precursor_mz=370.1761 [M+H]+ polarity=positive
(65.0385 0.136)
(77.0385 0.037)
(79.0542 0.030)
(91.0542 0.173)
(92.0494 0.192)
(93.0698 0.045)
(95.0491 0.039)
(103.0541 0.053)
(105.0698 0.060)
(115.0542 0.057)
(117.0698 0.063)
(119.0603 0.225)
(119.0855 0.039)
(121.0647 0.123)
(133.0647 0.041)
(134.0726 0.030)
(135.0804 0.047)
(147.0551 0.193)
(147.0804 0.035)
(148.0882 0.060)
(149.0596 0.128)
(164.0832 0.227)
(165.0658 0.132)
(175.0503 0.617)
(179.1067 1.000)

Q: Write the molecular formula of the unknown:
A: C20H23N3O4
Q: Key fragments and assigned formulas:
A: 179.1067 C11H15O2+, 175.0503 C9H7N2O2+, 164.0832 C10H12O2+, 147.0551 C8H7N2O+, 119.0603 C7H7N2+
Q: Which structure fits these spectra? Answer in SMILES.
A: COc1cc(C)c(C(C)NC(=O)c2ccc3[nH]c(=O)n(C)c3c2)cc1OC
Q: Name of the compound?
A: N-[1-(4,5-dimethoxy-2-methylphenyl)ethyl]-3-methyl-2-oxo-2,3-dihydro-1H-1,3-benzodiazole-5-carboxamide
Q: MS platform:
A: Orbitrap ID-X, MSn scans merged into one pseudo-MS2
Q: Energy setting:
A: stepped or merged NCE 20/30/40/60
